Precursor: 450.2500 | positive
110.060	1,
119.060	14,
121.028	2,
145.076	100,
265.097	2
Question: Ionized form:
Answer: [M+H]+
Question: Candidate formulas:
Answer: C25H31N5O3 (+0.1 ppm), C16H33FN9O3P (-0.2 ppm), C19H37Cl2N7O (-2.1 ppm); 48 CHNOPSFCl formulas within 5 ppm
Question: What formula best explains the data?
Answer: C25H31N5O3
Question: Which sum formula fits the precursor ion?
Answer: C25H32N5O3+
Question: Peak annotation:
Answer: 145.076 C9H9N2+; 119.060 C7H7N2+
Question: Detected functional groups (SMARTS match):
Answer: amide, tertiary amine, benzene ring, pyridine, piperidine, imidazole
Question: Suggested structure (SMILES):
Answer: c1c(COc2ccccc2C(=O)NCCCN2CCCC(C(N)=O)C2)nc2ccc(C)cn12
Question: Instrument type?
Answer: Orbitrap ID-X
Question: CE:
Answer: 60% (normalized)
